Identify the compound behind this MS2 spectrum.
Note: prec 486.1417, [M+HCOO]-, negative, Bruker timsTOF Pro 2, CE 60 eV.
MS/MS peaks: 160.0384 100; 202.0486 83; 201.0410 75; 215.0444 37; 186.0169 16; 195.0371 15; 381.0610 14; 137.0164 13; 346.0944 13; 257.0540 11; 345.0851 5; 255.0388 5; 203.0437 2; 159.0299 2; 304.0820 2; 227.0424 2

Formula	C21H23ClF3N3O2
Groups	amide, tertiary amine, benzene ring, trifluoromethyl, aryl chloride
Smiles	CC(=O)Nc1cc(C(=O)NCC(CN(C)C)c2ccc(Cl)cc2)cc(C(F)(F)F)c1
